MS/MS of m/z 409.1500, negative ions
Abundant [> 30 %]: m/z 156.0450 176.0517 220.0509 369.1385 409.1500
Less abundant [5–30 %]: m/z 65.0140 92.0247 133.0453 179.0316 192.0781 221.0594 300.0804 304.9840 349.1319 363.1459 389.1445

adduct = [M-H]-
formula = C19H21F3N4O3
fragments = 389.1445 C19H19F2N4O3-; 369.1385 C19H18FN4O3-; 349.1319 C19H17N4O3-; 179.0316 C10H5F2O-; 176.0517 C10H7FNO-
smiles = O=C(Nc1ccn(CC(=O)N2CCOCC2)n1)c1ccccc1CCC(F)(F)F
instrument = Orbitrap ID-X
collision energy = NCE 20/30/60 merged
